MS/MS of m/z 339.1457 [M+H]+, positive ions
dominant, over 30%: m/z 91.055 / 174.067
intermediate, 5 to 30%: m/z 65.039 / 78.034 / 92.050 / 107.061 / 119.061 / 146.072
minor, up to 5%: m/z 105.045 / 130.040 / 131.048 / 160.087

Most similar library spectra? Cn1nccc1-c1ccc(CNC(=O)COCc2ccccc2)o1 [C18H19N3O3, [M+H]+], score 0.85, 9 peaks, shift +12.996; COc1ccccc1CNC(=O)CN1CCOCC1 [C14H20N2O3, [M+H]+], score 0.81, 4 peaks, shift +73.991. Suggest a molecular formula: C18H18N4O3. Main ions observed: 174.067 C9H8N3O+; 146.072 C8H8N3+; 131.048 C9H7O+; 91.055 C7H7+. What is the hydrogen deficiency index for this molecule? 12. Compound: benzyl 2-({5,7-dimethylpyrazolo[1,5-a]pyrimidin-3-yl}formamido)acetate. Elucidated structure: Cc1cc(C)n2ncc(C(=O)NCC(=O)OCc3ccccc3)c2n1. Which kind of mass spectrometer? Bruker timsTOF Pro 2. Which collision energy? 60 eV. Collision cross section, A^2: 185.8.
